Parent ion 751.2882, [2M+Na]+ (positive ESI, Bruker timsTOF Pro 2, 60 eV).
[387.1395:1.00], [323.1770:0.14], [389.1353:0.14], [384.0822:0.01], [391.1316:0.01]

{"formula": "C15H28N2O4S2"}
